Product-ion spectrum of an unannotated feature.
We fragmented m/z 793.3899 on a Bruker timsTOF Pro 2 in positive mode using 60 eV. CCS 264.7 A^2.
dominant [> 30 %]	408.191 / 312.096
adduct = [2M+Na]+
formula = C21H27N3O4
smiles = CC1CCC(Oc2cc(CNC(=O)CN(C)C(=O)c3ccco3)ccn2)CC1
